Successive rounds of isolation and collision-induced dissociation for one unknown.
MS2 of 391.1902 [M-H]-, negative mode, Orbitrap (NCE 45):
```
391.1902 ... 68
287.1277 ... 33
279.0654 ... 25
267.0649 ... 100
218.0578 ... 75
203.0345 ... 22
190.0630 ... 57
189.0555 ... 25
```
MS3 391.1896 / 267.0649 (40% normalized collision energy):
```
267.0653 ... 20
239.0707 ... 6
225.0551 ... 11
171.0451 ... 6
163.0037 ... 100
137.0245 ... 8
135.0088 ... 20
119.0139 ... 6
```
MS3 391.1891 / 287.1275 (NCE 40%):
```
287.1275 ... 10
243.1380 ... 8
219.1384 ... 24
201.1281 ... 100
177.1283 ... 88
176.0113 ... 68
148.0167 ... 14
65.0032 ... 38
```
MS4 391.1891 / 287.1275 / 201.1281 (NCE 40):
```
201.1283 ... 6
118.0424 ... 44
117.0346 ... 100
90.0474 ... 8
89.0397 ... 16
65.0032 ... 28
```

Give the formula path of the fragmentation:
C25H27O4-, minus C9H16 gives C16H11O4-
C25H27O4-, minus C8H8 gives C17H19O4-, minus C3H2O3 gives C14H17O-
Formula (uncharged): C25H28O4
State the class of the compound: Flavonoids / Flavans
What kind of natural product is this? Shikimates and Phenylpropanoids > Flavonoids > Flavanones
Propose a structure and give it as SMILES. CC(C)=CCCC(C)=CCc1c(O)cc(O)c2c1OC(c1ccccc1)CC2=O
State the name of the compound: 8-[(2E)-3,7-dimethylocta-2,6-dienyl]-5,7-dihydroxy-2-phenyl-2,3-dihydrochromen-4-one
